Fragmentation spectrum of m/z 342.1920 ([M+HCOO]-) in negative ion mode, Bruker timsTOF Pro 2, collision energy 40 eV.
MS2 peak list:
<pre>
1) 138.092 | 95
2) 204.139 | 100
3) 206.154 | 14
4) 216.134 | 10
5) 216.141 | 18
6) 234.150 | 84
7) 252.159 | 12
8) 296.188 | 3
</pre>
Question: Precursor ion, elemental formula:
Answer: C17H28NO6-
Question: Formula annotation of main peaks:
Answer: 252.159 C14H22NO3-, 234.150 C14H20NO2-, 206.154 C13H20NO-, 204.139 C13H18NO-, 138.092 C8H12NO-
Question: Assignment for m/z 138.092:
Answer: C8H12NO-
Question: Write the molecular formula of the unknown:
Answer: C16H27NO4
Question: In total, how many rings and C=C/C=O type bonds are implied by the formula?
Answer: 4
Question: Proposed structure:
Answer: O=C(NCC1(OCCO)CCOCC1)C(C1CC1)C1CC1
